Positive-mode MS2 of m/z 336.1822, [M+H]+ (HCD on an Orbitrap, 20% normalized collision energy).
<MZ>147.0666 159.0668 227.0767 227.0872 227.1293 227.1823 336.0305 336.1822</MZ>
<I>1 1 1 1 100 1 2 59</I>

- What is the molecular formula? C19H21N5O
- Label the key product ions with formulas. 227.1293 C13H15N4+
- Anyone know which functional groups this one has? pyridine, piperidine, pyrimidine
- In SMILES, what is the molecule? Cc1cc(OCC2CCN(c3ncnc4ncccc34)CC2)ccn1
